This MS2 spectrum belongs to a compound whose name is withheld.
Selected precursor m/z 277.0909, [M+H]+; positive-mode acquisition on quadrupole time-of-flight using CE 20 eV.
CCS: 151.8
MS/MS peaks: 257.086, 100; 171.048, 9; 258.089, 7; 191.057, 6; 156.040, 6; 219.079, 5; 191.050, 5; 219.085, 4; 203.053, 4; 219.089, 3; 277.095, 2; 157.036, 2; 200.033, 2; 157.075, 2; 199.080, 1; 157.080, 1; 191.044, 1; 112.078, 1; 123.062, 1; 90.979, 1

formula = C10H11F3N4O2
smiles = n1c(C(F)(F)F)c(-c2noc(COCC)n2)cn1C
name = 5-(ethoxymethyl)-3-[1-methyl-3-(trifluoromethyl)-1H-pyrazol-4-yl]-1,2,4-oxadiazole
